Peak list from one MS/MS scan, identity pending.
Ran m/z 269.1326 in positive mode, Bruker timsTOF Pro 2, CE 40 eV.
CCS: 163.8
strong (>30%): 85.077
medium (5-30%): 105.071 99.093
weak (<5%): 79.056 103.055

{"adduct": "[M+H]+", "formula": "C13H20N2O2S", "groups": "secondary amine, sulfonamide, benzene ring, piperazine", "name": "1-(3,4-dimethylbenzenesulfonyl)-3-methylpiperazine", "smiles": "O=S(=O)(c1ccc(C)c(C)c1)N1CCNC(C)C1"}
